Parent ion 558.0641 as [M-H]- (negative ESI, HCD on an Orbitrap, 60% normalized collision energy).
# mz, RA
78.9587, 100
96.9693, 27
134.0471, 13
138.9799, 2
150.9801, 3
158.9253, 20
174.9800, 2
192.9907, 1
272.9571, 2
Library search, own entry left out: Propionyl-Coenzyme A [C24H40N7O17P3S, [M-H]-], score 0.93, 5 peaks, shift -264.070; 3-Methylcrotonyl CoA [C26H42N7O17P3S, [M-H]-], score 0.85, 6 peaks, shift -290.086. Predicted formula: C15H23N5O14P2. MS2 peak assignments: 158.9253 HO6P2-, 96.9693 H2O4P-, 78.9587 O3P-. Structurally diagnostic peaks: 134.0471 = deprotonated adenine, 96.9693 = dihydrogen phosphate, 78.9587 = metaphosphate. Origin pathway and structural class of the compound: Carbohydrates; Nucleosides; Purine nucleos(t)ides. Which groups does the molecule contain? aldehyde; alcohol; phosphate; imidazole; pyrimidine. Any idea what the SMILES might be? c1(N)ncnc2c1ncn2C1OC(COP(=O)(O)OP(=O)(O)OCC(O)C(O)C(O)C=O)C(O)C1O. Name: Adenosine 5'-diphosphoribose.
